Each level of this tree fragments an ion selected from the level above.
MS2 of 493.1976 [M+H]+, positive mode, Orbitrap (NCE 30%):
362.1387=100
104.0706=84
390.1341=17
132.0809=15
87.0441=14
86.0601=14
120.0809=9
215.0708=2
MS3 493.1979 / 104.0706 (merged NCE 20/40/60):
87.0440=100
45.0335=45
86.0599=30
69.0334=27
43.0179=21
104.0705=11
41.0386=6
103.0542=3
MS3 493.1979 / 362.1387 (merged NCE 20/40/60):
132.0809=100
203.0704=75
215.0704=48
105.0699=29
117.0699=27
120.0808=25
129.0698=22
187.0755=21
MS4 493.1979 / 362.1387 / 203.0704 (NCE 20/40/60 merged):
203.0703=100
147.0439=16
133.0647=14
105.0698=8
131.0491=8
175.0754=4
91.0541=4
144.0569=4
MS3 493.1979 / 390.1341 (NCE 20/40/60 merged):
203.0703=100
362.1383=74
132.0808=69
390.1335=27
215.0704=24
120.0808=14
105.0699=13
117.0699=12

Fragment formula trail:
C27H29N2O7+, minus C23H19NO5 gives C4H10NO2+
C27H29N2O7+, minus C5H9NO3 gives C22H20NO4+, minus C10H9NO gives C12H11O3+
C27H29N2O7+, minus C4H9NO2 gives C23H20NO5+
FORMULA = C27H28N2O7
SMILES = O=C(O)CCCNC(=O)C(Cc1ccccc1)NC(=O)COc1ccc2c3c(c(=O)oc2c1)CCC3
